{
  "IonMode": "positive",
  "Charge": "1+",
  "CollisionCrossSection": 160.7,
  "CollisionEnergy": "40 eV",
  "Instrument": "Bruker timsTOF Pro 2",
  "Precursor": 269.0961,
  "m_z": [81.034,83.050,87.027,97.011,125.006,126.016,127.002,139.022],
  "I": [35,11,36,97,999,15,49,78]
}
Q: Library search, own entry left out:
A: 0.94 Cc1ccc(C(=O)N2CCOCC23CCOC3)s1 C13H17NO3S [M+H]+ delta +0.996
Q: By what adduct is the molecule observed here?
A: [M+H]+
Q: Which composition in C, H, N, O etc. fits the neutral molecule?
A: C12H16N2O3S
Q: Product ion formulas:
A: 139.022 C7H7OS+, 125.006 C6H5OS+, 97.011 C5H5S+, 87.027 C4H7S+, 81.034 C5H5O+
Q: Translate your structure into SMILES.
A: O=C(N)NC(=O)C(Sc1ccc(O)cc1)C(C)C
Q: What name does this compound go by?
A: {2-[(4-hydroxyphenyl)sulfanyl]-3-methylbutanoyl}urea
